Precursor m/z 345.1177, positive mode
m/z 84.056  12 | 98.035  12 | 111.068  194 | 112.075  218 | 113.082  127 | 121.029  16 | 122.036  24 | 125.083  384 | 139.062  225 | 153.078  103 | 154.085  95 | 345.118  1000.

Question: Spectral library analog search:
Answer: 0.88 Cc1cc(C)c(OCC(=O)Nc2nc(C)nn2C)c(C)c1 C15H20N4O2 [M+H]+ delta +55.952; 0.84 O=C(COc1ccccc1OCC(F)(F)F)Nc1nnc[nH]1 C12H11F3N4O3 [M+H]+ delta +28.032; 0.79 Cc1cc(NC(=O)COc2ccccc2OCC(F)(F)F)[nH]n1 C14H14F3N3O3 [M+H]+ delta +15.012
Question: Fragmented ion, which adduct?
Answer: [M+H]+
Question: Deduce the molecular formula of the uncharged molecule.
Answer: C14H15F3N4O3
Question: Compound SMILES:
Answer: C(=O)(COc1ccccc1OCC(F)(F)F)Nc1nc(C)nn1C
Question: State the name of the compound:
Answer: N-(1,3-dimethyl-1H-1,2,4-triazol-5-yl)-2-[2-(2,2,2-trifluoroethoxy)phenoxy]acetamide
Question: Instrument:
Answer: Bruker timsTOF Pro 2
Question: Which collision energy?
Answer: 20/40/60 eV combined
Question: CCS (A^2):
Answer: 168.0
